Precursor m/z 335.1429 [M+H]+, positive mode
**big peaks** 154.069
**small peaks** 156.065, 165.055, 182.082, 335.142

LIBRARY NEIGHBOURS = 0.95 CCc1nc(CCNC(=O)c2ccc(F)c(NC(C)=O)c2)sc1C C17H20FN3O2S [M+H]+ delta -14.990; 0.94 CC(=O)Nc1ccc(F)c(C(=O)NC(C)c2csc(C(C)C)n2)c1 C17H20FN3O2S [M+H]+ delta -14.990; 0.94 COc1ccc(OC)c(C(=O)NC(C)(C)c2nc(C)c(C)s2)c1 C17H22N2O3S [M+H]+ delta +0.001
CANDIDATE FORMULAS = C12H25F2O6P (-0.2 ppm), C17H22N2O3S (+1.5 ppm), C9H18F4N6O3 (-6.1 ppm); 61 CHNOPSFCl formulas within 10 ppm
FORMULA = C17H22N2O3S
FRAGMENTS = 165.055 C9H9O3+, 154.069 C8H12NS+
SMILES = COc1ccc(C(=O)NC(C)(C)c2nc(C)c(C)s2)cc1OC
NAME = N-[2-(4,5-dimethyl-1,3-thiazol-2-yl)propan-2-yl]-3,4-dimethoxybenzamide
INSTRUMENT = Bruker timsTOF Pro 2
COLLISION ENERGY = 20 eV
CCS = 184.5
